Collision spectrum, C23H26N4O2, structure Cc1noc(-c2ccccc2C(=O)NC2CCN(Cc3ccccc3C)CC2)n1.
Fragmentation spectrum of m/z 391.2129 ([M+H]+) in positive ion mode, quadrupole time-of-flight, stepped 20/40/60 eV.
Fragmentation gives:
391.2139 69
188.1443 3
187.0508 10
130.0295 5
105.0707 100
103.0551 5
82.0655 3
79.0546 7
77.0390 8
